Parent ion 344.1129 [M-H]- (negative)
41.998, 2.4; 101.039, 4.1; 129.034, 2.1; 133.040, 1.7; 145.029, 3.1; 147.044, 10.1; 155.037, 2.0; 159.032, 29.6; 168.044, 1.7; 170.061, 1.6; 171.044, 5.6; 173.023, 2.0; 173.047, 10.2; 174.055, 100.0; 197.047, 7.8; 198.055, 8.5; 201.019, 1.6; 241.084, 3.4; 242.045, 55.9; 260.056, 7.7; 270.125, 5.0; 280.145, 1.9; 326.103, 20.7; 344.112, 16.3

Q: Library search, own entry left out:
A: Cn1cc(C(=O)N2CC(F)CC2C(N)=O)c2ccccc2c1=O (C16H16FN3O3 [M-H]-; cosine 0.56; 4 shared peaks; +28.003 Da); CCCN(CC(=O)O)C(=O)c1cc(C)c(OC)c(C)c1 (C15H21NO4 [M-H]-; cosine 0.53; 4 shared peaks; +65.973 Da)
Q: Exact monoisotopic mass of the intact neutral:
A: 345.1212
Q: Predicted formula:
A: C18H19NO6
Q: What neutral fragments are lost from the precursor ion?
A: H2O (water) to 326.103
Q: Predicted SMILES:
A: CC1=C(C(=O)OCC2CCCO2)C2(O)C(=O)c3ccccc3C2(O)N1
Q: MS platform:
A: Orbitrap ID-X
Q: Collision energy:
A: NCE 15/20/60 merged
